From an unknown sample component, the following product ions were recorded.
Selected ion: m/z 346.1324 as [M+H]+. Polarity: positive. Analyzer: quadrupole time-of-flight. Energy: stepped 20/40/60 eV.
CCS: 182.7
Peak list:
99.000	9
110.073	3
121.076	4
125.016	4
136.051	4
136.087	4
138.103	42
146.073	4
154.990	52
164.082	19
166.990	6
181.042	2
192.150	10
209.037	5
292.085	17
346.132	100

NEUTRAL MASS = 345.1244
PRECURSOR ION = C18H21ClN3O2+
FRAGMENTS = 164.082 C8H10N3O+; 154.990 C7H4ClO2+; 138.103 C7H12N3+
DIAGNOSTIC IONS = 125.016 = chlorobenzyl
FORMULA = C18H20ClN3O2
RDBE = 10
GROUPS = amide; benzene ring; pyrazole; aryl chloride
SMILES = Cn1nc2c(c1NC(=O)c1c(Cl)cccc1OCC1CC1)CCC2
